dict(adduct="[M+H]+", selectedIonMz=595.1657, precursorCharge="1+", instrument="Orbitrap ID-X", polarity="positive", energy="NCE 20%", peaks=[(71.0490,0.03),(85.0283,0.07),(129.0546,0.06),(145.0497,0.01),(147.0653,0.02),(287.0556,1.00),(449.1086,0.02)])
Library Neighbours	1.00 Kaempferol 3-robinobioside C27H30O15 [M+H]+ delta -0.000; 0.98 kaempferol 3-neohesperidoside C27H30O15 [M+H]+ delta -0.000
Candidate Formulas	C27H30O15 (-0.1 ppm), C30H29ClFN4O4P (-2.5 ppm), C19H37ClF2O14S (+4.0 ppm); 449 CHNOPSFCl formulas within 5 ppm
Formula	C27H30O15
Fragments	287.0556 C15H11O6+, 129.0546 C6H9O3+, 85.0283 C4H5O2+
Class	Phenylpropanoids and polyketides > Flavonoids > Flavonoid glycosides
Smiles	CC1OC(OC2C(O)C(CO)OC(Oc3c(-c4ccc(O)cc4)oc4cc(O)cc(O)c4c3=O)C2O)C(O)C(O)C1O
Name	3''-O-L-Rhamnopyranosylastragalin
Reported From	Peltophorum pterocarpum, Justicia laevilinguis, among others
